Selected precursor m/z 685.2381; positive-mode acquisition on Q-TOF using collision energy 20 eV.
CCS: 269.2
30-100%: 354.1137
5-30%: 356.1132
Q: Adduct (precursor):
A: [2M+Na]+
Q: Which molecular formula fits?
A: C18H21NO3S
